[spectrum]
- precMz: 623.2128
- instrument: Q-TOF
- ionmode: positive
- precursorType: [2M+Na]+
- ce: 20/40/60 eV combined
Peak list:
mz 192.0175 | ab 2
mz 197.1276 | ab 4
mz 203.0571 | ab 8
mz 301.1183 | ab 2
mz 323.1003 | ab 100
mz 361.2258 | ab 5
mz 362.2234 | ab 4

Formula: C16H16N2O4
Smiles: Cc1c(C(=O)NC2CC(C(=O)O)C2)[nH]c(=O)c2ccccc12
